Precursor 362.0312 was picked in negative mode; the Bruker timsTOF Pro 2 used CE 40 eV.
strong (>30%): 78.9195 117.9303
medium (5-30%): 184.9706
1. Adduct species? [M-H]-
2. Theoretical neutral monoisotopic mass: 363.0383
3. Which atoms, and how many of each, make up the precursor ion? C16H14BrFN3O-
4. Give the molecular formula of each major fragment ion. 184.9706 C6H6BrN2-; 78.9195 Br-
5. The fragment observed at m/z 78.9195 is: Br-
6. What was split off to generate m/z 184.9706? C10H8FNO
7. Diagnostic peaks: 78.9195 = bromide
8. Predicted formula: C16H15BrFN3O
9. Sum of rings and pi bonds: 10
10. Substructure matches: amide, benzene ring, pyrazole, aryl fluoride, aryl bromide
11. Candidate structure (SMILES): O=C(NC1CC1c1cccc(F)c1)c1[nH]nc(C2CC2)c1Br
